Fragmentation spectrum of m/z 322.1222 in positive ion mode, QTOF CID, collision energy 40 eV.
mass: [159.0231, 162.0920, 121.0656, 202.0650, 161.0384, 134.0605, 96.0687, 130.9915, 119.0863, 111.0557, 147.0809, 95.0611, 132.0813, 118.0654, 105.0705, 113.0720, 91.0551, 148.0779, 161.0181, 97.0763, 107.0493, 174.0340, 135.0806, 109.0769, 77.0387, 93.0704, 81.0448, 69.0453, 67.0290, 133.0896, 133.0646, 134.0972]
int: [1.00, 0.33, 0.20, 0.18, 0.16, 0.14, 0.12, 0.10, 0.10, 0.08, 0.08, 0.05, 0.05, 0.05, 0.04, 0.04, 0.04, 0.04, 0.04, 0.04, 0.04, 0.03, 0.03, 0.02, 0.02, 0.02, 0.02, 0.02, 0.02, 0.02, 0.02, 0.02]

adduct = [M+H]+
formula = C15H19N3O3S
name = 4-[(1-ethyl-1H-pyrazol-4-yl)sulfonyl]-7-methyl-2,3,4,5-tetrahydro-1,4-benzoxazepine
smiles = C1COc2ccc(C)cc2CN1S(=O)(=O)c1cnn(CC)c1
